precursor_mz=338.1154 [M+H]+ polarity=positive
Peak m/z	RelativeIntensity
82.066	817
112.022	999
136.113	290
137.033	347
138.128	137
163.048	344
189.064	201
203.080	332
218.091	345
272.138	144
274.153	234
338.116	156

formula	C13H18F3N3O2S
smiles	C(F)(F)(F)c1cnc(C2CCN(S(=O)(=O)C3(C)CC3)CC2)[nH]1
instrument	Bruker timsTOF Pro 2
collision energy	40 eV
ccs	169.8
